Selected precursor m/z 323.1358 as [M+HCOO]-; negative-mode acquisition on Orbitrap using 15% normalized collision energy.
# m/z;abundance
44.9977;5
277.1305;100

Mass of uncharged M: 278.1379
What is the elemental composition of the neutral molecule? C13H18N4O3
Which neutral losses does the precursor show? CH2O2 (formic acid from the adduct) to 277.1305
Canonical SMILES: O=C1CC(C(=O)Nc2cnn(CC3CCCO3)c2)CN1
